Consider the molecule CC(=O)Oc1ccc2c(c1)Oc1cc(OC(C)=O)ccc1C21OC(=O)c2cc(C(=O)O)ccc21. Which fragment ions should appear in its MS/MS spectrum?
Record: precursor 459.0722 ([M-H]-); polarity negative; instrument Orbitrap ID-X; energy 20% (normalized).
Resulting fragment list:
{328.0733, 3} C21H12O4-
{371.0905, 36} C23H15O5-
{373.0699, 100} C22H13O6-
{415.0807, 3} C24H15O7-
{459.0702, 52} C25H15O9-
